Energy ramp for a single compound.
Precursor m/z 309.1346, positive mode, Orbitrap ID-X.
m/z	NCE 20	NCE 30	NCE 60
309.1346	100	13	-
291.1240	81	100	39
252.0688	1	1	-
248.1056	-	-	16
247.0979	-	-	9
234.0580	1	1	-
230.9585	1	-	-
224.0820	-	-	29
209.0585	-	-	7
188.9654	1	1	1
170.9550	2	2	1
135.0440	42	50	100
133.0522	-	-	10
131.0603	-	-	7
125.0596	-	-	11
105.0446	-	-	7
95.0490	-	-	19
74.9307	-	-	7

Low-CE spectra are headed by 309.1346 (C17H17N4O2+); high-CE spectra are headed by 135.0440 (C8H7O2+).
Adduct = [M+H]+
Formula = C17H16N4O2
Smiles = COc1ccc(C(=O)Nc2cccn3nc(C4CC4)nc23)cc1
Name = N-{2-CYCLOPROPYL-[1,2,4]TRIAZOLO[1,5-A]PYRIDIN-8-YL}-4-METHOXYBENZAMIDE
